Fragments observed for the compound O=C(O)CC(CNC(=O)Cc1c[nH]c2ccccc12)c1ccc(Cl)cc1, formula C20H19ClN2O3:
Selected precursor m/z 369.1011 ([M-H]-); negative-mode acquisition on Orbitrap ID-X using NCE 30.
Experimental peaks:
212.047 100 C10H11ClNO2-
153.010 35
173.071 20 C10H9N2O-
151.031 12
41.998 12 CNO-
185.071 11
325.109 10 C19H18ClN2O-
139.031 9
195.020 6
369.099 5 C20H18ClN2O3-
194.036 5 C10H9ClNO-
41.003 4 C2HO-
130.065 4 C9H8N-
156.044 3
351.089 2 C20H16ClN2O2-
